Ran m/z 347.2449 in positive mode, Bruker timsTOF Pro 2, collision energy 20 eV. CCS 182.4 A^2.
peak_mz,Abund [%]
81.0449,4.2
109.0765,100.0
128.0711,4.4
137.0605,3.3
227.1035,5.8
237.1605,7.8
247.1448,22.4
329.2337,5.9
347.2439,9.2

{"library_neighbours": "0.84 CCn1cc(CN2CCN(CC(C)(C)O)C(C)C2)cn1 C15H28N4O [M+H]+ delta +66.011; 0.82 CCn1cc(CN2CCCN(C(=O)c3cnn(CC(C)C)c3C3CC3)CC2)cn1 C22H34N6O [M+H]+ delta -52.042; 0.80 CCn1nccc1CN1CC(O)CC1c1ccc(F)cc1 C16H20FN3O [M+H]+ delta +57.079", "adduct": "[M+H]+", "formula": "C19H30N4O2", "precursor_ion": "C19H31N4O2+", "fragments": "329.2337 C19H29N4O+; 237.1605 C13H21N2O2+; 109.0765 C6H9N2+", "rdbe": "7", "smiles": "C=C(C)C1OCCC1C(=O)N1CCCN(Cc2cnn(CC)c2)CC1"}
